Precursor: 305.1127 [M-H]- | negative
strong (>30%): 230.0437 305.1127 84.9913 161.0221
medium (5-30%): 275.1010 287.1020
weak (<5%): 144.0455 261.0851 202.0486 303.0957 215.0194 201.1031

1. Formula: C13H17F3N2O3
2. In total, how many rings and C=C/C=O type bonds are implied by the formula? 5
3. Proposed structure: C(O)CN(C)C(=O)NC(C)c1ccc(OC(F)(F)F)cc1
4. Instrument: Bruker timsTOF Pro 2
5. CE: 20/40/60 eV combined
6. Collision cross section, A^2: 168.1
